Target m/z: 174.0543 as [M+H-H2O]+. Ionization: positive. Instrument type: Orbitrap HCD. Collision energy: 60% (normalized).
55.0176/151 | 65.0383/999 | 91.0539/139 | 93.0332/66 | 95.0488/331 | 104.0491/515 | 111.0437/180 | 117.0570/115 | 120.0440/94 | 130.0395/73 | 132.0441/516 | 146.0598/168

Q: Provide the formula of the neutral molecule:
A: C10H9NO3
Q: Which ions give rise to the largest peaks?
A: 146.0598 C9H8NO+; 132.0441 C8H6NO+; 117.0570 C8H7N+; 104.0491 C7H6N+; 55.0176 C3H3O+
Q: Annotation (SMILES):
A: C(=O)(O)CCc1nc2ccccc2o1
